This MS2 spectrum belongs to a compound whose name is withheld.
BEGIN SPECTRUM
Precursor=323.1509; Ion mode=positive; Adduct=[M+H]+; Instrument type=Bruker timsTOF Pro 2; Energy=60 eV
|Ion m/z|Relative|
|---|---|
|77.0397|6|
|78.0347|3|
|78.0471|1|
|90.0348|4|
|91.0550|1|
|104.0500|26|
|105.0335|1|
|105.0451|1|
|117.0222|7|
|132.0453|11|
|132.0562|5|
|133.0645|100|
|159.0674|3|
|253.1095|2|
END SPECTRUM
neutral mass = 322.1430
precursor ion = C18H19N4O2+
fragments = 133.0645 C9H9O+, 132.0562 C7H6N3+, 132.0453 C8H6NO+, 104.0500 C7H6N+, 77.0397 C6H5+
diagnostic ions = 77.0397 = phenyl
formula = C18H18N4O2
rdbe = 12
groups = amide, benzene ring
smiles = Cc1ccc2c(c1)OC(C)CN2C(=O)c1ccc2c(c1)nnn2C
name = 2,7-dimethyl-4-(1-methyl-1H-1,2,3-benzotriazole-5-carbonyl)-3,4-dihydro-2H-1,4-benzoxazine
